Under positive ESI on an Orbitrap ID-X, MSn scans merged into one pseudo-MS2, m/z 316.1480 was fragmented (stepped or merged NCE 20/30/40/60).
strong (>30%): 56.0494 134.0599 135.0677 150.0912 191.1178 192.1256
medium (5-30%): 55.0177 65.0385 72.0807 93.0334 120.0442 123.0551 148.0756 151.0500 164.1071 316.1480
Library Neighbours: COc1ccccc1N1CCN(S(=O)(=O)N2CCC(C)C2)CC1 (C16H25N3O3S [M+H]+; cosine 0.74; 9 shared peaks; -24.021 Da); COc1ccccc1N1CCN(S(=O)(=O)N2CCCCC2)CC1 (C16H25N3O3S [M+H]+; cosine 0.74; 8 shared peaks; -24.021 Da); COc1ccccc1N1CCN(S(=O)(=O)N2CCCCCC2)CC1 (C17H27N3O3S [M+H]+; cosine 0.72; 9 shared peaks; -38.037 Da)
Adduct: [M+H]+
Formula: C17H21N3OS
Fragments: 191.1178 C11H15N2O+; 150.0912 C9H12NO+; 135.0677 C8H9NO+; 134.0599 C8H8NO+; 56.0494 C3H6N+
Smiles: COc1ccccc1N1CCN(N=C(C)c2cccs2)CC1
